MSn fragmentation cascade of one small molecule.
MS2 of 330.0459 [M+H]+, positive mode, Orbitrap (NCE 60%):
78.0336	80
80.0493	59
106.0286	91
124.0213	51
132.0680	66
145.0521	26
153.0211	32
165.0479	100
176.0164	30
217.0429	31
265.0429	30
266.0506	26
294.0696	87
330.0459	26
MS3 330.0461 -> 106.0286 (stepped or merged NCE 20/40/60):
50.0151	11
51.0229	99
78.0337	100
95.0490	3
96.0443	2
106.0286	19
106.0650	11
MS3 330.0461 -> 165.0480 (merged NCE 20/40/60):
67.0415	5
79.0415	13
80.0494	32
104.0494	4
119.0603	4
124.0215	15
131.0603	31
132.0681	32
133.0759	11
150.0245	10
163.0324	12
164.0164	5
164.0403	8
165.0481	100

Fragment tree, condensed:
C16H13ClN3OS+ -(C10H9ClN2S)-> C6H4NO+
Q: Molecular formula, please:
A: C16H12ClN3OS
Q: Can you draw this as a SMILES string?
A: Cc1nc(Nc2ccc(Cl)cc2)sc1C(=O)c1ccncc1
